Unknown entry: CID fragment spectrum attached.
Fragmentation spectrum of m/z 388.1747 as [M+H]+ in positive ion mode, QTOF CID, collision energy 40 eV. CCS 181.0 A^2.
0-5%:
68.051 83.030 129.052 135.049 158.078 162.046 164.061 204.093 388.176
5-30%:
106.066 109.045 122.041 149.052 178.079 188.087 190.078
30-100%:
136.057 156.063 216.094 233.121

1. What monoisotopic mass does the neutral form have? 387.1671
2. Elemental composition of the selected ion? C20H21F3N5+
3. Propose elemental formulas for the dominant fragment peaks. 216.094 C12H11FN3+; 156.063 C8H8F2N+; 136.057 C8H7FN+
4. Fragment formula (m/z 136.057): C8H7FN+
5. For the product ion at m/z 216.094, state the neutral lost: C8H10F2N2
6. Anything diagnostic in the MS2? 109.045 = fluorobenzyl
7. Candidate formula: C20H20F3N5
8. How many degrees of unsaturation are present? 12
9. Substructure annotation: secondary amine; benzene ring; pyridine; aryl fluoride
10. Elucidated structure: c1(F)ccc(-c2nnc3n2CC(NC(C)c2ccc(C(F)F)nc2)CC3)cc1
